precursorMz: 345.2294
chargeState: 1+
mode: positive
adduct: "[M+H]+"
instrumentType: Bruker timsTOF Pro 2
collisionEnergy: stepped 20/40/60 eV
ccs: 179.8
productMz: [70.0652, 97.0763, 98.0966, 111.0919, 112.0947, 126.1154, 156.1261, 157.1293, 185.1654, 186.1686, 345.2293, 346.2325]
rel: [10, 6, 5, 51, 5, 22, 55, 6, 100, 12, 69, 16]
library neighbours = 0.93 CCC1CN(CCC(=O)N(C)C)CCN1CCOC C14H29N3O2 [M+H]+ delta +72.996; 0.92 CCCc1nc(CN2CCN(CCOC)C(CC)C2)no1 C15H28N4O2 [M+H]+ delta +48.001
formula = C19H28N4O2
fragments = 185.1654 C10H21N2O+, 156.1261 C8H16N2O+, 111.0919 C6H11N2+
smiles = O(C)CCN1CCN(Cc2nc(Cc3ccccc3)no2)CC1CC
